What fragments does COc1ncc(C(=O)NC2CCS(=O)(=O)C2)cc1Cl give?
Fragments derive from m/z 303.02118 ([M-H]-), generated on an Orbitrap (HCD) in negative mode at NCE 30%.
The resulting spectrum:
# +++ (30-100%)
78.98605 [CH3O2S-], 185.01259 [C7H6ClN2O2-], 63.96251 [O2S-], 41.99849 [CNO-], 303.02148 [C11H12ClN2O4S-]
# ++ (5-30%)
239.05954 [C11H12ClN2O2-], 211.02830 [C9H8ClN2O2-], 227.02327
